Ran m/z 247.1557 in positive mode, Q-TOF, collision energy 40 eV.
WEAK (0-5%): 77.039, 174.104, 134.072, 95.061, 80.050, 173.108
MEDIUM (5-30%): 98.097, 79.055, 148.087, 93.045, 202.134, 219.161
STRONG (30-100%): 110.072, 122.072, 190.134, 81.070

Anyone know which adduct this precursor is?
[M+H]+
Formula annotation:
C13H18N4O
2D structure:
Cc1ccnc(N2CC(=O)NC3CCCCC32)n1
